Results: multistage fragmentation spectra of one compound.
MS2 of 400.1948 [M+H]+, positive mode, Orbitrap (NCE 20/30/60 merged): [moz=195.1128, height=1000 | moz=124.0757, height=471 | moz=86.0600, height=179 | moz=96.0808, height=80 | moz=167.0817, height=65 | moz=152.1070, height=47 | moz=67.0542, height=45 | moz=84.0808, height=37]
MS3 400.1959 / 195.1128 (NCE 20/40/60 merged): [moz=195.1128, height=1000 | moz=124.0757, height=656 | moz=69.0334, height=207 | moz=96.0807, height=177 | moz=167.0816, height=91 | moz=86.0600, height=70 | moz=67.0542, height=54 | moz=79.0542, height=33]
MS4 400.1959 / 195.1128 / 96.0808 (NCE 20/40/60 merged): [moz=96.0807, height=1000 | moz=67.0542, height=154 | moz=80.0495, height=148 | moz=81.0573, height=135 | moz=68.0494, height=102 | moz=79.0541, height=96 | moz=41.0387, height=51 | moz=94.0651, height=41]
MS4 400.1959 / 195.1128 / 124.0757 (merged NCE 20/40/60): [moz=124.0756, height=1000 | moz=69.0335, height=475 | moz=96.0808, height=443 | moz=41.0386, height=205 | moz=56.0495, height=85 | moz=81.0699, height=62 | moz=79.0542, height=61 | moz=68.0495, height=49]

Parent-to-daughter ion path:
C18H25F3N5O2+, minus C8H10F3N3 gives C10H15N2O2+, minus C4H5NO2 gives C6H10N+
C18H25F3N5O2+, minus C8H10F3N3 gives C10H15N2O2+, minus C3H5NO gives C7H10NO+
1. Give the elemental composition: C18H24F3N5O2
2. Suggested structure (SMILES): O=C(Nc1cn(CC(F)(F)F)nc1C1CC1)N1CCC(N2CCCC2=O)CC1
